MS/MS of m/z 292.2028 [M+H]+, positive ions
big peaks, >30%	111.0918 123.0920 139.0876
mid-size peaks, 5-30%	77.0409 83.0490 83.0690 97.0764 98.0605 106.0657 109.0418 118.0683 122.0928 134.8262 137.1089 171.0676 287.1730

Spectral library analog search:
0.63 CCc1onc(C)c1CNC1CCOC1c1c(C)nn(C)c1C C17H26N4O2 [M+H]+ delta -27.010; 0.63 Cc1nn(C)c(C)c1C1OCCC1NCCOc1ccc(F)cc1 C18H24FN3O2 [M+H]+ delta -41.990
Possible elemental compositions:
C9H25N9S (+0.6 ppm), C16H25N3O2 (+2.9 ppm), C13H29N3O2S (-8.7 ppm); 9 CHNOPSFCl formulas within 10 ppm
Give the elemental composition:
C16H25N3O2
How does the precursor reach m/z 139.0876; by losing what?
C9H15NO
Ring/double-bond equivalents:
6
Structure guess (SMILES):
C1(NCC2=CCCOC2)CCOC1c1c(C)nn(C)c1C
Instrument:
Bruker timsTOF Pro 2
Collision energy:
60 eV
Collision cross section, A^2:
190.9
